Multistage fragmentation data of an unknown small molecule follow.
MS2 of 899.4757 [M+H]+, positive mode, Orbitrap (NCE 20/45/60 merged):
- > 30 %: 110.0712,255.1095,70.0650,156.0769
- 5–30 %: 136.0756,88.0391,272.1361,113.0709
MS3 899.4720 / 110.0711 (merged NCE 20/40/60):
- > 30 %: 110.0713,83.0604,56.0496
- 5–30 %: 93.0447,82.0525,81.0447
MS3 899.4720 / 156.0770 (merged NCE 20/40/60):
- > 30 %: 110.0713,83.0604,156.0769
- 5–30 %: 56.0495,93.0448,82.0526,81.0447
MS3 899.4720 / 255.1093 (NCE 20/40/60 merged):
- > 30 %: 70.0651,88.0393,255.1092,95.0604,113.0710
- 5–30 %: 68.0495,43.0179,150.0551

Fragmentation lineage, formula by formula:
C41H63N12O11+, minus C31H48N8O7 gives C10H15N4O4+
- Best-fit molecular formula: C41H62N12O11
- Annotation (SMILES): CCC(C)C(NC(=O)C(Cc1ccc(O)cc1)NC(=O)C(NC(=O)C(CCCN=C(N)N)NC(=O)C(N)CC(=O)O)C(C)C)C(=O)NC(Cc1cnc[nH]1)C(=O)N1CCCC1C(=O)O
- What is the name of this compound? Angiotensin (1-7)
